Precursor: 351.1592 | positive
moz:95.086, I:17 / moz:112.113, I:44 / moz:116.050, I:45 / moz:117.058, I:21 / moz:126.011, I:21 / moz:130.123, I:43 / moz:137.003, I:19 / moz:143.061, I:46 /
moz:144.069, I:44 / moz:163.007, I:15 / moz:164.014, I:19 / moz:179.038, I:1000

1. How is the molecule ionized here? [M+H]+
2. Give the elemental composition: C17H23ClN4O2
3. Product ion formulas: 179.038 C9H8ClN2+, 144.069 C9H8N2+, 143.061 C9H7N2+, 116.050 C8H6N+, 112.113 C7H14N+
4. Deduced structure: c1(CNC(=O)N2CCCC(C)(CO)C2)nc2cccc(Cl)c2n1C
5. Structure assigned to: N-[(7-chloro-1-methyl-1H-1,3-benzodiazol-2-yl)methyl]-3-(hydroxymethyl)-3-methylpiperidine-1-carboxamide
6. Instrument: Bruker timsTOF Pro 2
7. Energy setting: 60 eV
8. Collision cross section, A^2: 182.2
